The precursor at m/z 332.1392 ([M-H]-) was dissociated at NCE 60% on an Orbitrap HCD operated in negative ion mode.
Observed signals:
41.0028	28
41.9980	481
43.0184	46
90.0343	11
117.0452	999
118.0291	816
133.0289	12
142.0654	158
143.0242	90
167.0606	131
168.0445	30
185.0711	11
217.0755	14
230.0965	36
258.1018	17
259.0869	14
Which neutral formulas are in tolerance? C10H25F2N5OS2 (-1.1 ppm), C18H18F3N3 (+3.6 ppm), C20H19N3O2 (-3.8 ppm); 24 CHNOPSFCl formulas within 5 ppm
Give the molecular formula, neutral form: C20H19N3O2
Are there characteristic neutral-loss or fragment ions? 41.9980 = cyanate
Deduced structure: n1c(C)c(C(=O)NN=Cc2ccccc2OCC)cc2ccccc12
